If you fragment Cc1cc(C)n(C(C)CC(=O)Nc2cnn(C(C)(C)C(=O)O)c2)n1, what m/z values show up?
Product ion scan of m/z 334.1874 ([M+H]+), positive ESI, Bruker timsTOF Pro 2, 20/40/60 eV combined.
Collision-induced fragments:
strong, above 30% of base peak: 97.0767 152.0827 165.1032 192.1140 238.1190 334.1875 | medium, 5-30%: 123.0926 124.0895 134.0718 | weak, below 5%: 69.0342 82.0404 84.0558 110.0355 168.0777 220.1083
